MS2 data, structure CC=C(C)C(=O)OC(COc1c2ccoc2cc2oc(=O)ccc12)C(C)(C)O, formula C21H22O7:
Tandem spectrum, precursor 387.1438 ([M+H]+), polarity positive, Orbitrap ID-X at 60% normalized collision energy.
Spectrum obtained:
55.054 100 C4H7+
57.070 2 C4H9+
83.049 45 C5H7O+
101.059 2 C5H9O2+
